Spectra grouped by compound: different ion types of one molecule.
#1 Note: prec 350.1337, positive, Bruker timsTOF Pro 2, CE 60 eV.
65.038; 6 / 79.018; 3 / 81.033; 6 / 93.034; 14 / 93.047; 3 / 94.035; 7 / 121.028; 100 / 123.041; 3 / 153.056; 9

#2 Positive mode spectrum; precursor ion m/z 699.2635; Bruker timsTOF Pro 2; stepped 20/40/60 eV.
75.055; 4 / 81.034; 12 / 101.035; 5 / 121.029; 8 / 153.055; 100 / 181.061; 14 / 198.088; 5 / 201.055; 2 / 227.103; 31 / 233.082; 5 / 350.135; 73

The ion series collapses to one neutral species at 349.1264 from 350.1337 as [M+H]+, 349.1281 from 699.2635 as [2M+H]+.
Determine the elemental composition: C16H19N3O6
Annotate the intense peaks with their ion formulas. from the [2M+H]+ precursor, 350.135 C16H20N3O6+, 227.103 C10H15N2O4+, 181.061 C8H9N2O3+, 153.055 C8H9O3+, 81.034 C5H5O+
What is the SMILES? COC(=O)c1cc(CNC(=O)CNC(=O)NCc2ccco2)oc1C
